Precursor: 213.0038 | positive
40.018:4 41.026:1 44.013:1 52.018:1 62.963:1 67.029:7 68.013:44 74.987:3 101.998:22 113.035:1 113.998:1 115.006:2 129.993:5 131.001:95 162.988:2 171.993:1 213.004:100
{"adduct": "[M+H]+", "candidate_formulas": "C6H4ClF3N2O (+0.5 ppm), C7H2F2N4S (-1.4 ppm), C4H9ClN4S2 (+3.8 ppm); 9 CHNOPSFCl formulas within 5 ppm", "formula": "C6H4ClF3N2O", "fragments": "131.001 C4H4ClN2O+, 129.993 C4H3ClN2O+, 101.998 C3H3ClN2+, 67.029 C3H3N2+", "smiles": "FC(F)(F)COc1cnnc(Cl)c1", "instrument": "Orbitrap ID-X, MSn scans merged into one pseudo-MS2", "collision_energy": "merged NCE 20/40/45/60"}
